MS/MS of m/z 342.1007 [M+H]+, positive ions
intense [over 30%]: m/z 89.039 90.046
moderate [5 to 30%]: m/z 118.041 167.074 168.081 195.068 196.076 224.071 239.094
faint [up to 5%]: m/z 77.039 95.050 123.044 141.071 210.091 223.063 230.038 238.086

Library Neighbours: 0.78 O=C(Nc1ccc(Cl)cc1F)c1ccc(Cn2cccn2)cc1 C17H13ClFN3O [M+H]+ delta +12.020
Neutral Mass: 341.0931
Formula: C18H16ClN3O2
Precursor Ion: C18H17ClN3O2+
Fragments: 224.071 C14H10NO2+, 196.076 C13H10NO+, 90.046 C7H6+, 89.039 C7H5+
Smiles: C(c1ccc(C(=O)Nc2cc(OC)ccc2Cl)cc1)n1ccnc1
Instrument: Bruker timsTOF Pro 2
Collision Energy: 60 eV
Ccs: 193.6
